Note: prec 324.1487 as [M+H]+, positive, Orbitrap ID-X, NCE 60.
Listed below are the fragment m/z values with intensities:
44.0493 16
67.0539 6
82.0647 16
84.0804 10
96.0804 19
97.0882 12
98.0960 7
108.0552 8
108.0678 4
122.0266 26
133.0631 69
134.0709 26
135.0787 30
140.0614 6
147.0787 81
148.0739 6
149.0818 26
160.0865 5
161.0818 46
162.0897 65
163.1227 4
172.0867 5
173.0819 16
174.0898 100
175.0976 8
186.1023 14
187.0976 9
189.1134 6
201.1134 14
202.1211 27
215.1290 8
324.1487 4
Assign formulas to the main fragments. 202.1211 C11H14N4+; 174.0898 C9H10N4+; 162.0897 C8H10N4+; 161.0818 C8H9N4+; 133.0631 C7H7N3+. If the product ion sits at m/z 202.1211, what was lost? C3H8NO2S. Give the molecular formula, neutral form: C14H21N5O2S. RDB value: 7. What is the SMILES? Cc1cc(N2CCCC(N(C)S(C)(=O)=O)C2)n2nccc2n1.
